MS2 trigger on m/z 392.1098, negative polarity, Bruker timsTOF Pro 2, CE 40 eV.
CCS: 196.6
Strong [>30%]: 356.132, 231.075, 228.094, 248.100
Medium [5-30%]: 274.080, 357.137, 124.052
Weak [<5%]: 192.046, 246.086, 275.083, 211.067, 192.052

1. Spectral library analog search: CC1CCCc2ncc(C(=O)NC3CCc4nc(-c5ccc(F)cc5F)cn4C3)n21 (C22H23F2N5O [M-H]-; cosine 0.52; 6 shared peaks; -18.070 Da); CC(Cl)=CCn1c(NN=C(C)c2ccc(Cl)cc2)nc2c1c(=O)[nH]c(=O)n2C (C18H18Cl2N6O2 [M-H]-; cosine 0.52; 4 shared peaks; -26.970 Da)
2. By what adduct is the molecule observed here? [M+Cl]-
3. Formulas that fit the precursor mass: C18H17F2N5O (+0.8 ppm), C14H29Cl2N3OS (-1.2 ppm), C14H26Cl2FN3O2 (+5.0 ppm), C15H23F4NO2S (+5.1 ppm), C13H23F3N3O3P (-7.0 ppm); 67 CHNOPSFCl formulas within 10 ppm
4. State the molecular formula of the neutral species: C18H17F2N5O
5. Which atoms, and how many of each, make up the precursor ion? C18H17ClF2N5O-
6. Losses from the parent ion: ClH (hydrogen chloride) to 356.132
7. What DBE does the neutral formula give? 12
8. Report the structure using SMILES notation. O=C(Cn1cccn1)NC1CCc2nc(-c3ccc(F)cc3F)cn2C1
